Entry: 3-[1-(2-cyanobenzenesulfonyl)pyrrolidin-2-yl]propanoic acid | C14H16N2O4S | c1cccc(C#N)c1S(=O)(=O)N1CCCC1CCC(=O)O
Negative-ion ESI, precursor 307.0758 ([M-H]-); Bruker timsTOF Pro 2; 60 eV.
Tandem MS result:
63.9624[4] O2S- | 64.9708[13] HO2S- |
90.0366[6] C6H4N- | 102.0354[100] C7H4N- |
117.0459[91] | 118.0295[6] |
118.0325[6] C4H8NOS- | 181.0068[4] C7H5N2O2S-
